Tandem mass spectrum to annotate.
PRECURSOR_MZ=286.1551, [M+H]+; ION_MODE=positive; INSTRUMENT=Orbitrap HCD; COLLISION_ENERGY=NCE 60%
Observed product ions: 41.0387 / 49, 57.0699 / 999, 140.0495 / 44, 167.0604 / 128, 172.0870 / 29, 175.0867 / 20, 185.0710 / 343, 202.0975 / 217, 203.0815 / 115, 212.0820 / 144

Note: [M+H]+ assumed; M = 286.1551 - 1.0073 = 285.1478 Da.
Of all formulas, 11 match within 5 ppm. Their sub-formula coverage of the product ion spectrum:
C7H21FN7O2P 0.0 ppm, 100%
C16H19N3O2 +0.3 ppm, 100%
C8H21ClFN7O -0.7 ppm, 89%
C11H20ClN7 +3.3 ppm, 57%
Fragment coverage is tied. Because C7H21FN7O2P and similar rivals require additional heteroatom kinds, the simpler C16H19N3O2 is chosen (+0.3 ppm; RDBE 9).
Which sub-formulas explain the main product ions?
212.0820 C12H10N3O+, loss of C4H10O
202.0975 C11H12N3O+, loss of C5H8O
185.0710 C11H9N2O+, loss of C5H11NO
167.0604 C11H7N2+, loss of C5H13NO2
140.0495 C10H6N+, loss of C6H14N2O2
57.0699 C4H9+, loss of C12H11N3O2; butyl cation
41.0387 C3H5+, loss of C13H15N3O2
Candidate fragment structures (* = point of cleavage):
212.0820 *Cc1ccnc(-c2ccc(NC(*)=O)nc2)c1
202.0975 *Nc1ccc(-c2cc(CO)ccn2)cn1
185.0710 *c1ccc(-c2cc(CO)ccn2)cn1
167.0604 *Cc1ccnc(-c2ccc(*)nc2)c1
Structure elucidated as CC(C)(C)C(=O)Nc1ccc(-c2cc(CO)ccn2)cn1; its formula is C16H19N3O2.
